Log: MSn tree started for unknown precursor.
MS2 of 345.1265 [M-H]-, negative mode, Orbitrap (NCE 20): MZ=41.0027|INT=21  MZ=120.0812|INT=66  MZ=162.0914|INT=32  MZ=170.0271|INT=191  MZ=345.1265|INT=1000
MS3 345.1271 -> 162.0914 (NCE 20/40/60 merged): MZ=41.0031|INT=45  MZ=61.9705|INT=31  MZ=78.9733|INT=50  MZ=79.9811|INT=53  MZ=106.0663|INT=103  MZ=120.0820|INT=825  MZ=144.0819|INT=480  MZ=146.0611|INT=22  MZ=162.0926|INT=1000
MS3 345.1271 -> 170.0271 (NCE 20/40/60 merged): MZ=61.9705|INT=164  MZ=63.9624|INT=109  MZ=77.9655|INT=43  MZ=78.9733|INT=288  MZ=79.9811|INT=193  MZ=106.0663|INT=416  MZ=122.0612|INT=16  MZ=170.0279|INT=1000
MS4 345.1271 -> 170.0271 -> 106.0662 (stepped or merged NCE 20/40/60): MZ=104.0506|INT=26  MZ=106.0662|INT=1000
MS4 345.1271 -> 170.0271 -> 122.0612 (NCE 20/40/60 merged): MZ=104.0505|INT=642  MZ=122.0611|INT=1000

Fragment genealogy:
C18H21N2O3S- -(C8H9NO2S)-> C10H12NO-
C18H21N2O3S- -(C11H13NO)-> C7H8NO2S- -(O2S)-> C7H8N-
C18H21N2O3S- -(C11H13NO)-> C7H8NO2S- -(OS)-> C7H8NO-
Formula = C18H22N2O3S
Smiles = Cc1ccc(S(=O)(=O)NCCC(=O)Nc2c(C)cccc2C)cc1
